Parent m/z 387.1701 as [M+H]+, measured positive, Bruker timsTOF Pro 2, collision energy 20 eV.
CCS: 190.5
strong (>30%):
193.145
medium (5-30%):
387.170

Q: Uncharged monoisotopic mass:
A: 386.1622
Q: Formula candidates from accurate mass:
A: C19H23ClN6O (+1.6 ppm), C11H24ClF5N6O (+2.1 ppm), C17H19FN8O2 (+3.4 ppm), C17H30F3O2PS (-7.2 ppm), C13H22N8O6 (-8.8 ppm); 102 CHNOPSFCl formulas within 10 ppm
Q: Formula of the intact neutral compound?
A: C19H23ClN6O
Q: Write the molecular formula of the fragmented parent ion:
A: C19H24ClN6O+
Q: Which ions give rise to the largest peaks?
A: 193.145 C10H17N4+
Q: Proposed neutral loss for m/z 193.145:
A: C9H7ClN2O
Q: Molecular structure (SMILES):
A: CCc1nc(C2CCN(CCc3nc(-c4ccc(Cl)cc4)no3)CC2)n[nH]1
